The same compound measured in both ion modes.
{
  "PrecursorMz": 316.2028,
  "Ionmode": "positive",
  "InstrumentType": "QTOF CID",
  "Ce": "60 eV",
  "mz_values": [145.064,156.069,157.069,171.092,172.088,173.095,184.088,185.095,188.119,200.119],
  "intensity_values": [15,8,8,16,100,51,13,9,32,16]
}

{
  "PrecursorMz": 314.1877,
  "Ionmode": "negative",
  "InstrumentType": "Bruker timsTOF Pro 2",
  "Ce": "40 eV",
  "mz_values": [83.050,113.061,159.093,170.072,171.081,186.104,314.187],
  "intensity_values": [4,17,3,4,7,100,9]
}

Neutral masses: 315.1955 from 316.2028 as [M+H]+; 315.1950 from 314.1877 as [M-H]-.
{"formula": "C18H25N3O2", "fragments": "from the [M+H]+ precursor, 200.119 C12H14N3+, 188.119 C11H14N3+, 184.088 C11H10N3+, 172.088 C10H10N3+, 171.092 C11H11N2+", "smiles": "CC(C)c1ccc2ncnc(NCC3(CO)CCOCC3)c2c1"}
